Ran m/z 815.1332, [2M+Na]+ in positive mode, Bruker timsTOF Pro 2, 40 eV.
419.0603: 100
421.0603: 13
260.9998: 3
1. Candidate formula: C19H16N4O2S2
